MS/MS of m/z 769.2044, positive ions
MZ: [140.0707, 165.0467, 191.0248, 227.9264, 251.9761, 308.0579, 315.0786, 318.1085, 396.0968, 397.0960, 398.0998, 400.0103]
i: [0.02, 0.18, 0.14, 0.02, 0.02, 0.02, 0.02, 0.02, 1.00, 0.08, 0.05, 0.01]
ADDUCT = [2M+Na]+
FORMULA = C16H18F3N3O2S
FRAGMENTS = 191.0248 C7H8N2NaOS+
SMILES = Cc1nc(CNC(=O)NC(C)c2ccc(OC(F)(F)F)cc2)c(C)s1
INSTRUMENT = Bruker timsTOF Pro 2
COLLISION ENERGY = 60 eV
CCS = 259.5
